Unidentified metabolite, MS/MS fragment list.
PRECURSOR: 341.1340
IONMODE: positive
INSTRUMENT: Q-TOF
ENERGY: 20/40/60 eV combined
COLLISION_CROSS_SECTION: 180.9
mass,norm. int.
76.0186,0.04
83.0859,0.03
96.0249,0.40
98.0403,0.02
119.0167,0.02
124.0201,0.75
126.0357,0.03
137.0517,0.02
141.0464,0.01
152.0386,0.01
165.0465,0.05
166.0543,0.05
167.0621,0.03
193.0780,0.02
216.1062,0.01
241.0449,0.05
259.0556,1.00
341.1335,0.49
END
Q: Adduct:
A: [M+H]+
Q: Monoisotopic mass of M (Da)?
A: 340.1257
Q: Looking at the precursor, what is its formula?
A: C16H22FN2O3S+
Q: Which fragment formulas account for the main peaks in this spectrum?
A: 259.0556 C10H12FN2O3S+; 241.0449 C10H10FN2O2S+; 165.0465 C8H6FN2O+; 124.0201 C6H3FNO+; 96.0249 C5H3FN+
Q: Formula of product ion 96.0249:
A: C5H3FN+
Q: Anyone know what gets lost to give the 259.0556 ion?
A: C6H10
Q: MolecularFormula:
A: C16H21FN2O3S
Q: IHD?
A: 7
Q: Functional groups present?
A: amide; sulfone; pyridine; aryl fluoride
Q: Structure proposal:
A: O=C(c1cncc(F)c1)N(C1CCCCC1)C1CCS(=O)(=O)C1
Q: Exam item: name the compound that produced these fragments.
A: N-cyclohexyl-N-(1,1-dioxo-1lambda6-thiolan-3-yl)-5-fluoropyridine-3-carboxamide
